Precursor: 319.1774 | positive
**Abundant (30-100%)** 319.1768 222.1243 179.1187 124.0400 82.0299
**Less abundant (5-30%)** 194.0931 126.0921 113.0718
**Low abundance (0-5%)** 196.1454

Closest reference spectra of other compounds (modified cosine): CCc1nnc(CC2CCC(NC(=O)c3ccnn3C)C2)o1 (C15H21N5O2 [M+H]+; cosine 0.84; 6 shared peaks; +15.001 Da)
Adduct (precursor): [M+H]+
Enter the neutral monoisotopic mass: 318.1692
Which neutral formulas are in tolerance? C16H22N4O3 (+2.9 ppm), C12H26F3N2O2P (+5.4 ppm), C11H23ClN8O (+5.6 ppm); 24 CHNOPSFCl formulas within 10 ppm
Anyone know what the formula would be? C16H22N4O3
What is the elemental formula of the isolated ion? C16H23N4O3+
Annotated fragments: 222.1243 C11H16N3O2+, 179.1187 C10H15N2O+, 126.0921 C7H12NO+, 124.0400 C6H6NO2+, 82.0299 C4H4NO+
Anyone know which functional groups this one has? amide
Q: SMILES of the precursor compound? C1(Cc2nnc(CC)o2)CCC(NC(=O)c2c(C)noc2C)C1
State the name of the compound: N-[(1S,3R)-3-[(5-ethyl-1,3,4-oxadiazol-2-yl)methyl]cyclopentyl]-3,5-dimethyl-1,2-oxazole-4-carboxamide
Which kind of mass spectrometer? Bruker timsTOF Pro 2
Energy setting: stepped 20/40/60 eV
Collision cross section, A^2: 178.0
